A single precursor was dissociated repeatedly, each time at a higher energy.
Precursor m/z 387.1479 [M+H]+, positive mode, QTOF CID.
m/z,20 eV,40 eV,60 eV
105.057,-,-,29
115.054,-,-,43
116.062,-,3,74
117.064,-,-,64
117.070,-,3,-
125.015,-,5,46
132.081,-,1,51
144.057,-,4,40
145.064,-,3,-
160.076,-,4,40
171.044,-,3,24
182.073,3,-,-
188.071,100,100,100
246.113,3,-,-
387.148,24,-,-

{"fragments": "188.071 C11H10NO2+, 171.044 C11H7O2+, 160.076 C10H10NO+, 132.081 C9H10N+, 125.015 C7H6Cl+, 116.062 C9H8+, 115.054 C9H7+, 105.057 C7H7N+", "formula": "C21H23ClN2O3", "smiles": "C1CC(=O)Nc2ccc(C(=O)N(CCCO)Cc3cccc(Cl)c3)cc2C1", "name": "N-[(3-chlorophenyl)methyl]-N-(3-hydroxypropyl)-2-oxo-2,3,4,5-tetrahydro-1H-1-benzazepine-7-carboxamide"}
